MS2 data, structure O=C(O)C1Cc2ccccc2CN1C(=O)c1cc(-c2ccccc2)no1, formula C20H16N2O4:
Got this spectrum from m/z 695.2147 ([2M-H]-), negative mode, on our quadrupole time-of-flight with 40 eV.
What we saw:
major (above 30% of base peak): [347.103]
moderate (5-30%): [130.065 / 172.041 / 200.072]
Collision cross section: 254.8
